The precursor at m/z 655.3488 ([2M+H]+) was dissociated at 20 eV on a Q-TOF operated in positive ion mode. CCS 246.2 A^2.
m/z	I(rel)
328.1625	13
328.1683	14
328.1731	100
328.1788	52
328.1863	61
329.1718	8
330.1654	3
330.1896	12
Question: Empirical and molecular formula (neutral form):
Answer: C17H21N5O2
